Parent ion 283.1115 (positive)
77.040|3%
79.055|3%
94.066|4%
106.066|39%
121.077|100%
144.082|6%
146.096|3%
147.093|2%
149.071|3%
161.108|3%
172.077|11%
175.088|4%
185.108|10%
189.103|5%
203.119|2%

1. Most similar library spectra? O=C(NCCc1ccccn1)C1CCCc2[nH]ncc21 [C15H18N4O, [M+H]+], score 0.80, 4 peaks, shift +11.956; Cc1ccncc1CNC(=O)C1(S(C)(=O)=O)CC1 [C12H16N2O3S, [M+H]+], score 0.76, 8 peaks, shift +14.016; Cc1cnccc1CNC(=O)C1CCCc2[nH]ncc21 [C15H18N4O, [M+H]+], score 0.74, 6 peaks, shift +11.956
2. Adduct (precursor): [M+H]+
3. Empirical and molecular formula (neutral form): C13H18N2O3S
4. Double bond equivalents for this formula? 6
5. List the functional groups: amide, sulfone, pyridine
6. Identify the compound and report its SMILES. C(=O)(NCc1ncccc1C)C1(S(C)(=O)=O)CCC1
7. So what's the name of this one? 1-methanesulfonyl-N-[(3-methylpyridin-2-yl)methyl]cyclobutane-1-carboxamide
8. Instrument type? Bruker timsTOF Pro 2
9. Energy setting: 40 eV
10. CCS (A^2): 158.8
